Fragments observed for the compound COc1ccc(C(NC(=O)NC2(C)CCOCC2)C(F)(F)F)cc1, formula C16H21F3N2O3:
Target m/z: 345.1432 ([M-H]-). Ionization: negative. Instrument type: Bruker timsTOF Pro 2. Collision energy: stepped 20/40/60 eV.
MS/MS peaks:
102.0350  48, 132.0455  7 = C8H6NO-, 134.0595  9 = C8H8NO-, 149.0282  35, 164.0517  100 = C9H7FNO-, 184.0573  31, 184.0645  6 = C11H8N2O-, 191.0270  11, 206.0504  8, 275.1407  22 = C15H19N2O3-, 325.1378  5 = C16H19F2N2O3-, 345.1446  58 = C16H20F3N2O3-
CCS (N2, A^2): 181.2
